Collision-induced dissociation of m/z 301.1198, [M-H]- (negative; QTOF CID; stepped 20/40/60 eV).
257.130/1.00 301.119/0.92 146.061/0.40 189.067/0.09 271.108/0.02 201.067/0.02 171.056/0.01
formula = C16H18N2O4
fragments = 257.130 C15H17N2O2-; 189.067 C10H9N2O2-; 146.061 C9H8NO-
smiles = c1cc(C(=O)N2CCC(C)(C(=O)O)C2)cc2c1NC(=O)CC2
